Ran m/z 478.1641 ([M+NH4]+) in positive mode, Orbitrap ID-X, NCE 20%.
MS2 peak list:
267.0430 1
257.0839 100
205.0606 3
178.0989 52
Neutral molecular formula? C22H24N2O7S
Canonical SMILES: CCOc1cc(C(CS(C)(=O)=O)N2C(=O)c3cccc(NC(C)=O)c3C2=O)ccc1OC
Putative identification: Apremilast
